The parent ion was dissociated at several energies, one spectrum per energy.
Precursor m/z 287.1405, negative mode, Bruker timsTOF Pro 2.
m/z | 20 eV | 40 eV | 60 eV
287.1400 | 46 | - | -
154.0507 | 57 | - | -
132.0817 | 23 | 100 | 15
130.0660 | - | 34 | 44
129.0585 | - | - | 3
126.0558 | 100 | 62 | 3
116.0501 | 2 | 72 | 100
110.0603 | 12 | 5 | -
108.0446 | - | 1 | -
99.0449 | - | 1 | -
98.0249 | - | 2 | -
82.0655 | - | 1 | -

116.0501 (C8H6N-) becomes the base peak at high energy, while 126.0558 (C6H8NO2-) holds that role at low energy.
{"adduct": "[M-H]-", "formula": "C16H20N2O3", "smiles": "CC1Cc2ccccc2N1C(=O)CN1CCCC1C(=O)O"}
